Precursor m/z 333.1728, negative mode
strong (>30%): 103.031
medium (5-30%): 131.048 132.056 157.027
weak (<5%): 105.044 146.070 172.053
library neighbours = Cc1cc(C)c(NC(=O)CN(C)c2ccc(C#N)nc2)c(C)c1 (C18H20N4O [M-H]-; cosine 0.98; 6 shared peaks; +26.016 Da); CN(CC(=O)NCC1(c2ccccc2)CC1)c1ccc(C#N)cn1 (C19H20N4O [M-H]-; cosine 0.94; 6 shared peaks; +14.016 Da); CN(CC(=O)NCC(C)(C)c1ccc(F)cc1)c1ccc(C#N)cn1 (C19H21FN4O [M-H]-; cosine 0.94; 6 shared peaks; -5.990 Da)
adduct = [M-H]-
neutral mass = 334.1794
candidate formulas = C17H23FN4O2 (-1.3 ppm), C20H22N4O (+2.1 ppm), C14H24F2N4O3 (-4.7 ppm), C17H32ClO2P (-8.3 ppm); 31 CHNOPSFCl formulas within 10 ppm
formula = C20H22N4O
smiles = CN(CC(=O)NCC1(c2ccccc2)CCC1)c1ccc(C#N)cn1
instrument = Bruker timsTOF Pro 2
collision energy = 40 eV
ccs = 183.8
